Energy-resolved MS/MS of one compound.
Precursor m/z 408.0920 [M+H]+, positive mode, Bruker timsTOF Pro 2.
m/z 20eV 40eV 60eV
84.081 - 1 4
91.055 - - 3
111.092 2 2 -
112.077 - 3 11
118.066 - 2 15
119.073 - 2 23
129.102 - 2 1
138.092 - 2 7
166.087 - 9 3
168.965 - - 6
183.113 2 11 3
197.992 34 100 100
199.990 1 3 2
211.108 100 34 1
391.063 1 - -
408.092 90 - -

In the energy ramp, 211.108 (C10H15N2O3+) starts as the base peak and 197.992 (C8H9BrN+) ends as it.
Major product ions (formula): 211.108 C10H15N2O3+, 197.992 C8H9BrN+, 183.113 C9H15N2O2+, 119.073 C8H9N+, 118.066 C8H8N+, 112.077 C6H10NO+
Elemental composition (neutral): C18H22BrN3O3
Structural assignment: C1CC(C(N)=O)CCN1C(=O)C1CC(=O)N(c2ccc(Br)c(C)c2)C1
